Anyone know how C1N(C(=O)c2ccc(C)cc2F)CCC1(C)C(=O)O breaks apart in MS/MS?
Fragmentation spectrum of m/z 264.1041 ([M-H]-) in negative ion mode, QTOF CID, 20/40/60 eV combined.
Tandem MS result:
- Tall (30-100%): 89.0398, 109.0459, 220.1143, 264.1039
